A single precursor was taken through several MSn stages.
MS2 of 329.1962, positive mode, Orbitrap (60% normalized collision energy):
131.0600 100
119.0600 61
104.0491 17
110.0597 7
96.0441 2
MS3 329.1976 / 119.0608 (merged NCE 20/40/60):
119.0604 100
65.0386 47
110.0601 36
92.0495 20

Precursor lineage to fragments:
C18H25N4O2+, minus C11H18N2O2 gives C7H7N2+
State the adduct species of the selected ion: [M+H]+. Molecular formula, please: C18H24N4O2. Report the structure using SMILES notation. C1C(NC(=O)NCc2cnn3ccccc23)CCOC12CCCC2.
